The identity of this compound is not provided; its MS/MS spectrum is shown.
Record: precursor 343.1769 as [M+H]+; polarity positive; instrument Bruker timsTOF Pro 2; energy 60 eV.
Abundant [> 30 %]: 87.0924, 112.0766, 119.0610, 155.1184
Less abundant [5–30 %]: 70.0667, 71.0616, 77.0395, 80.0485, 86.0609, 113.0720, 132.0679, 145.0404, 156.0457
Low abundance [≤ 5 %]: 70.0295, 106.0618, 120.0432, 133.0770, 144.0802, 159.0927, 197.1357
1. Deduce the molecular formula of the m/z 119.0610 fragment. C7H7N2+
2. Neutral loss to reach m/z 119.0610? C11H16N2O3
3. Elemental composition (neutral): C18H22N4O3
4. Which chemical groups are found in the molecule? amide, benzene ring, piperazine
5. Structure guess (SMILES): CC(=O)N1CCN(C(=O)CCCc2nc(-c3ccccc3)no2)CC1
